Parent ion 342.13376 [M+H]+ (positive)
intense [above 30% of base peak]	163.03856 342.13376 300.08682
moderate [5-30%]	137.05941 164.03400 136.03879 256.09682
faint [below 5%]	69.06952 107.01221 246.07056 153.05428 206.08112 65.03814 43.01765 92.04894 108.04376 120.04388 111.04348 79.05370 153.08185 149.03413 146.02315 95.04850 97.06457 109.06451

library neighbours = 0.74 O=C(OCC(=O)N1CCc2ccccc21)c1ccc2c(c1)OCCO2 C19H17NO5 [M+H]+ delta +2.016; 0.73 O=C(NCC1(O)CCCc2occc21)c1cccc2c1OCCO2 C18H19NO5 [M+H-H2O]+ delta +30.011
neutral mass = 341.1263
formula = C19H19NO5
fragments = 300.08682 C16H14NO5+, 164.03400 C8H6NO3+, 163.03856 C9H7O3+, 137.05941 C8H9O2+, 136.03879 C7H6NO2+
rdbe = 11
smiles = CC(C)OC(=O)c1ccc(NC(=O)c2ccc3c(c2)OCCO3)cc1
instrument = Orbitrap ID-X
collision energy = NCE 20/30/60 merged
